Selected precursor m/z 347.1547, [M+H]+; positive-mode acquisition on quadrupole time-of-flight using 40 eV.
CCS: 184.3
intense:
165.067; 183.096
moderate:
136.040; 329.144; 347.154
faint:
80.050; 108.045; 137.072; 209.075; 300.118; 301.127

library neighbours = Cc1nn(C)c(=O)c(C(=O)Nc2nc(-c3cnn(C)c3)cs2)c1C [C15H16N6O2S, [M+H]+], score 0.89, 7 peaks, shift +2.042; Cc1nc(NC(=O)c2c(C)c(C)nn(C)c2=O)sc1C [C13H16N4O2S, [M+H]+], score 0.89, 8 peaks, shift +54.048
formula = C17H22N4O2S
fragments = 183.096 C9H15N2S+, 165.067 C8H9N2O2+, 136.040 C7H6NO2+
smiles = Cc1nn(C)c(=O)c(C(=O)Nc2nc3c(s2)CCCCCC3)c1C
name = N-{4H,5H,6H,7H,8H,9H-cycloocta[d][1,3]thiazol-2-yl}-2,5,6-trimethyl-3-oxo-2,3-dihydropyridazine-4-carboxamide
